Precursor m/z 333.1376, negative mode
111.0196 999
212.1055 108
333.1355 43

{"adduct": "[M-H]-", "candidate_formulas": "C18H23ClN2O2 (+0.2 ppm), C15H26O6S (-0.4 ppm), C16H19FN4O3 (+2.3 ppm); 56 CHNOPSFCl formulas within 10 ppm", "formula": "C16H19FN4O3", "rdbe": "9", "smiles": "CC1CN(C(=O)NC(C)c2nc(-c3cccc(F)c3)no2)CCO1", "instrument": "Bruker timsTOF Pro 2", "collision_energy": "stepped 20/40 eV", "ccs": "185.9"}
